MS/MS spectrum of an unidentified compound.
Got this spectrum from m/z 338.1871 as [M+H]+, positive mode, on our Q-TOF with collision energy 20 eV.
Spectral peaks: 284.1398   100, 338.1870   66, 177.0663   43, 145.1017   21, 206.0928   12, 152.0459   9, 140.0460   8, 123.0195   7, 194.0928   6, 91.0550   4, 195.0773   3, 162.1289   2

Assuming [M+H]+, subtracting the adduct gives 338.1871 - 1.0073 = 337.1798 Da for the neutral.
Exam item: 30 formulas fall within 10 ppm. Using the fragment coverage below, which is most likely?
C13H23N9S +0.3 ppm, 88%
C20H23N3O2 +2.4 ppm, 99%
C10H21F2N9O2 +3.5 ppm, 68%
C15H24ClN7 +4.9 ppm, 92%
C13H20FN9O +6.9 ppm, 68%
Top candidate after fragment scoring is C20H23N3O2 at +2.4 ppm with RDBE 11.
Candidate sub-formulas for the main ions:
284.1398 C16H18N3O2+, loss of C4H6
206.0928 C10H12N3O2+, loss of C10H12
194.0928 C9H12N3O2+, loss of C11H12
177.0663 C9H9N2O2+, loss of C11H15N
152.0459 C6H6N3O2+, loss of C14H18
145.1017 C11H13+, loss of C9H11N3O2
123.0195 C5H3N2O2+, loss of C15H21N
91.0550 C7H7+, loss of C13H17N3O2; benzyl/tropylium
Portions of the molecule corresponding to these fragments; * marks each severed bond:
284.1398 *Oc1cnc(C(=O)N2CCCC2Cc2ccccc2)cn1
177.0663 *C(=O)c1cnc(OCC2CC2)cn1
145.1017 *CCCC(*)Cc1ccccc1
123.0195 *Oc1cnc(C(*)=O)cn1
The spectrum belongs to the C20H23N3O2 compound O=C(c1cnc(OCC2CC2)cn1)N1CCCC1Cc1ccccc1.
